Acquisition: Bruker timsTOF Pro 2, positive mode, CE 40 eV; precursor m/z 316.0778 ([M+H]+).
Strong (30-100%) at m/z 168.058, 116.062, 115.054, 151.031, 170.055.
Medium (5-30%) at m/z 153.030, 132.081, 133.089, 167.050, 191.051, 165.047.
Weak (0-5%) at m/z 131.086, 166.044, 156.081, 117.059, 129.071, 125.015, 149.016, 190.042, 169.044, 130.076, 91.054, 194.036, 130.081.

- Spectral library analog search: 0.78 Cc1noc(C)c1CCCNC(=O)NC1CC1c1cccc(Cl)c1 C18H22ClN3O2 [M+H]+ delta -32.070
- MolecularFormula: C14H18ClNO3S
- Groups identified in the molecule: amide, sulfone, benzene ring, aryl chloride
- Translate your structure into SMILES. C1(c2cccc(Cl)c2)CC1NC(=O)CS(=O)(=O)CCC
